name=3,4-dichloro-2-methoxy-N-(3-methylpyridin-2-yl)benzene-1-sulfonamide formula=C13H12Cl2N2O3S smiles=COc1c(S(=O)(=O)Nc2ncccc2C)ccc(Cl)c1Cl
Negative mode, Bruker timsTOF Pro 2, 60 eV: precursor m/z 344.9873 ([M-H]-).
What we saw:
DOMINANT, >30%: [90.0342 [C6H4N-], 105.0454 [C6H5N2-], 193.0403]
INTERMEDIATE, 5-30%: [90.0367, 107.0609 [C6H7N2-], 115.0300, 165.0454, 229.0161]
